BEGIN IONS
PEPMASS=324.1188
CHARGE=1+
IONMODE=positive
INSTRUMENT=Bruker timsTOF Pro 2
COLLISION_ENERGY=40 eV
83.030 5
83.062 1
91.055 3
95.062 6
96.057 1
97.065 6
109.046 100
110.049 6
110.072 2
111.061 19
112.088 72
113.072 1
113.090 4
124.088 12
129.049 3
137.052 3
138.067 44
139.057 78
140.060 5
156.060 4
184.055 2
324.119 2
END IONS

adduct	[M+H]+
neutral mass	323.1104
precursor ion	C15H19FN3O2S+
diagnostic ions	109.046 = fluorobenzyl
formula	C15H18FN3O2S
rdbe	8
groups	amide, methoxy, thioether, benzene ring, pyrazole, aryl fluoride
smiles	COc1ccc(F)cc1CSCC(=O)Nc1cc(C)nn1C
